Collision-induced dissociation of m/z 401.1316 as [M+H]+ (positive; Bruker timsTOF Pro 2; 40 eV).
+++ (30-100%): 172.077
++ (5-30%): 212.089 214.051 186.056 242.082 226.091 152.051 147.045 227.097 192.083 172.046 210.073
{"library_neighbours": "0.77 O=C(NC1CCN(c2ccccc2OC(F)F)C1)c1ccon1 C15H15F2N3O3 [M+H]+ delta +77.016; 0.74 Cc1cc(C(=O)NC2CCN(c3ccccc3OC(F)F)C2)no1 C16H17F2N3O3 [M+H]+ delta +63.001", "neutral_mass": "400.1235", "formula": "C21H18F2N2O4", "fragments": "212.089 C11H12F2NO+; 210.073 C11H10F2NO+", "smiles": "O=C(NC1CCN(c2ccccc2OC(F)F)C1)c1cc(=O)c2ccccc2o1"}
